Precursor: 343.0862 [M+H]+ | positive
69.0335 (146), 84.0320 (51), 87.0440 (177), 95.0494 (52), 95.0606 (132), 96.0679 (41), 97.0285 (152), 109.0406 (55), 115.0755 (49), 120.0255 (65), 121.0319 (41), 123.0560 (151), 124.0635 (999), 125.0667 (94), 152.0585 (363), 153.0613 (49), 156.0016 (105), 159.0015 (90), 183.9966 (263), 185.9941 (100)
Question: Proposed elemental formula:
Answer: C15H16ClFN2O4
Question: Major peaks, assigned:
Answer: 152.0585 C7H8N2O2+; 124.0635 C6H8N2O+; 87.0440 C4H7O2+
Question: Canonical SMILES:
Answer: CCOC1(c2nnc(COc3ccc(F)cc3Cl)o2)CCOC1
Question: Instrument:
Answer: Bruker timsTOF Pro 2
Question: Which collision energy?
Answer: 40 eV
Question: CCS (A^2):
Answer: 173.8
